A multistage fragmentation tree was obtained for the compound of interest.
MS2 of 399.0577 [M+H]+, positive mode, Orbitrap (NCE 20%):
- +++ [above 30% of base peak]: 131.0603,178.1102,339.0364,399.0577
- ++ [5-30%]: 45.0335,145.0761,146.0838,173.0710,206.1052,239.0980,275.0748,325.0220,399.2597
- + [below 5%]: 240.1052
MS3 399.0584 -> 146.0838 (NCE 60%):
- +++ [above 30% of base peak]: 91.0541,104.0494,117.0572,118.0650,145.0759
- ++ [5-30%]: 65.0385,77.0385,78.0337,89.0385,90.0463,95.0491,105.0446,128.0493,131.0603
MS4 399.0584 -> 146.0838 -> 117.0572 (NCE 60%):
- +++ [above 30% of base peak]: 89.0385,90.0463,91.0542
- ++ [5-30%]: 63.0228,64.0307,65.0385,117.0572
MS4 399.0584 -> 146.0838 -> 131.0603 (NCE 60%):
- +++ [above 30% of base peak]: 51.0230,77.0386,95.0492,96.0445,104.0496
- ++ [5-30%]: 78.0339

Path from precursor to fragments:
C17H17ClFN2O4S+ -(C8H7ClFO4S)-> C9H10N2+ -(CH3N)-> C8H7N+
C17H17ClFN2O4S+ -(C8H7ClFO4S)-> C9H10N2+ -(CH3)-> C8H7N2+
1. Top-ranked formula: C17H16ClFN2O4S
2. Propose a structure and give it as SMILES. c1cc(F)cc(S(=O)(=O)Nc2cccc3c2CCN3C(=O)COC)c1Cl
